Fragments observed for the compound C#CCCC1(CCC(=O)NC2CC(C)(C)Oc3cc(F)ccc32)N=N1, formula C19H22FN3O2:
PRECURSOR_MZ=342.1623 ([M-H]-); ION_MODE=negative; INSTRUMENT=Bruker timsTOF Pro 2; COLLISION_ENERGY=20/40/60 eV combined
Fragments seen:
>30%: [111.025	136.020	138.036	342.163]
5-30%: [93.071	97.041	121.077	163.075	164.082	177.071	192.082	258.093	314.157]
<5%: [91.018	136.077	161.041]
CCS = 184.3
